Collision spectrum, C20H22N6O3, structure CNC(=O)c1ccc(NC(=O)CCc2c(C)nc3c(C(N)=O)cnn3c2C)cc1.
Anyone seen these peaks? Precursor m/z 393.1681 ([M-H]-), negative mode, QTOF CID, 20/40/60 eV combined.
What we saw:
Big peaks: 92.0504 / 149.0712 / 241.0726 / 393.1730
Mid-size peaks: 87.1187
Ion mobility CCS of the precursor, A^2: 212.4
